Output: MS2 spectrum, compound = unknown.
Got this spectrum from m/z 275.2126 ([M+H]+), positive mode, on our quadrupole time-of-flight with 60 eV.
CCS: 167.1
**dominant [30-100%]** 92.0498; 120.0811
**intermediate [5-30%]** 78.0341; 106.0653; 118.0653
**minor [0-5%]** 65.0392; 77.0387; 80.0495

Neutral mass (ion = [M+H]+): 275.2126 - 1.0073 = 274.2053 Da.
10 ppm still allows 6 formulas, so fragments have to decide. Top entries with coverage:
C17H26N2O +3.0 ppm, 100%
C15H31O2P -3.1 ppm, 0%
C10H23FN8 +8.6 ppm, 3%
C17H26N2O was retained as the molecular formula: +3.0 ppm, RDBE 6, best fragment agreement.
Observed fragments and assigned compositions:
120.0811 C8H10N+, loss of C9H17NO
118.0653 C8H8N+, loss of C9H19NO
106.0653 C7H8N+, loss of C10H19NO
92.0498 C6H6N+, loss of C11H21NO
78.0341 C5H4N+, loss of C12H23NO
Bond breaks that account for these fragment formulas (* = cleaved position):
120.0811 *CCCc1ccccn1
118.0653 *CCCc1ccccn1
106.0653 *CCc1ccccn1
92.0498 *Cc1ccccn1
Candidate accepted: CC(C)C1CCCCN1C(=O)CCCc1ccccn1, C17H26N2O.
Record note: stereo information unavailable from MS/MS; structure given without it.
